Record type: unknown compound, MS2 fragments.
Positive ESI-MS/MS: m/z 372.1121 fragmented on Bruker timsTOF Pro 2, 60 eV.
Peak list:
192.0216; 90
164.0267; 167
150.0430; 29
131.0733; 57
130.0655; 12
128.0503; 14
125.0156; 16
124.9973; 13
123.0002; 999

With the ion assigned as [M+H]+, the free molecule has mass 372.1121 - 1.0073 = 371.1048.
Mass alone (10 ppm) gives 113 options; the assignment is C19H18ClN3O3, error +3.1 ppm, RDBE 12.
Annotated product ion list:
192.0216 C10H7ClNO+, loss of C9H12N2O2
164.0267 C9H7ClN+, loss of C10H12N2O3
131.0733 C9H9N+, loss of C10H10ClN2O3
Fragment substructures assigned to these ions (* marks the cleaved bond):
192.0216 *C(=O)c1c(Cl)c2ccccc2n1C
164.0267 *c1c(Cl)c2ccccc2n1C
131.0733 *c1c(*)n(C)c2ccccc12
Conclusion: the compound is COc1ccc(NC(C)=O)cc1NC(=O)c1c(Cl)c2ccccc2n1C, formula C19H18ClN3O3.
